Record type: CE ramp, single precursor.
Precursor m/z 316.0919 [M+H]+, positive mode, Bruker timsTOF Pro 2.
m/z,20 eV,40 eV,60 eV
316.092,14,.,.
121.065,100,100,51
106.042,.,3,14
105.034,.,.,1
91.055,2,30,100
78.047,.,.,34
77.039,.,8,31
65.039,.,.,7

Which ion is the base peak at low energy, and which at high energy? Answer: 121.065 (C8H9O+) and 91.055 (C7H7+), respectively.
Key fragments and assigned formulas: 121.065 C8H9O+, 91.055 C7H7+, 77.039 C6H5+
What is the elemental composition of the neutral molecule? C16H14FN3OS
Connectivity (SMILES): COc1cccc(CSc2nnc(-c3ccccc3F)[nH]2)c1
